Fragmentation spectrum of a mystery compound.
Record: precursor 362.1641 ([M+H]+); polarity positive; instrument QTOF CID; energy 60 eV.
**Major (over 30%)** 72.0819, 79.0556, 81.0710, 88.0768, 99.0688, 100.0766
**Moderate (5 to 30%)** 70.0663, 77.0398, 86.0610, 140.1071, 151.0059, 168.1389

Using [M+H]+, the arithmetic 362.1641 - 1.0073 gives 361.1568 Da for M.
Mass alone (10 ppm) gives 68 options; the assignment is C19H24ClN3O2, error +3.1 ppm, RDBE 9.
Formulas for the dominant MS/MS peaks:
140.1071 C8H14NO+, loss of C11H11ClN2O
100.0766 C5H10NO+, loss of C14H15ClN2O
99.0688 C5H9NO+, loss of C14H16ClN2O
88.0768 C4H10NO+, loss of C15H15ClN2O
86.0610 C4H8NO+, loss of C15H17ClN2O
81.0710 C6H9+, loss of C13H16ClN3O2
79.0556 C6H7+, loss of C13H18ClN3O2
77.0398 C6H5+, loss of C13H20ClN3O2; phenyl
72.0819 C4H10N+, loss of C15H15ClN2O2
Best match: N#Cc1ccc(NC(=O)CCN2CCOCC(C3CCC3)C2)cc1Cl [C19H24ClN3O2]
